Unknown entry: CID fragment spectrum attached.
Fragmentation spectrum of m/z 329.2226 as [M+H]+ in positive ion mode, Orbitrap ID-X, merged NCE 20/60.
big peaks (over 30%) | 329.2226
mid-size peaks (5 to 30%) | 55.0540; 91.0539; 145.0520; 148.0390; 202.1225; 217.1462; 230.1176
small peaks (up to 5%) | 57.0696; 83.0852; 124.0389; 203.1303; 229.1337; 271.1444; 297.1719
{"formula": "C20H28N2O2", "smiles": "CC(C)(C)C1COC(c2cccc(C3=NC(C(C)(C)C)CO3)c2)=N1"}
